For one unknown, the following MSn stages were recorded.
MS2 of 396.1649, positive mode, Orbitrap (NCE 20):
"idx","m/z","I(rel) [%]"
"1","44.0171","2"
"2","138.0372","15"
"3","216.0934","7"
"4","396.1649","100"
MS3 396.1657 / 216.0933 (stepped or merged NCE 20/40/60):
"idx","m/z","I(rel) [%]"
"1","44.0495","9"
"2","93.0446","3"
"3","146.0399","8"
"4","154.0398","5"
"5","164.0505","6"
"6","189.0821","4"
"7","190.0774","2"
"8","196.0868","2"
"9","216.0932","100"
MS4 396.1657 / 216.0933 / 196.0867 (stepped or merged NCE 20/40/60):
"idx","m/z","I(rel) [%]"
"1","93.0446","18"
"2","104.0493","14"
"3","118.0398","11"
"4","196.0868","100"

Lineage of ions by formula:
C21H23FN5S+, minus C9H12N2S gives C12H11FN3+, minus FH gives C12H10N3+
adduct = [M+H]+
formula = C21H22FN5S
smiles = N1(Cc2csc(C3CC3)n2)CCN(c2ncnc(-c3ccccc3)c2F)CC1
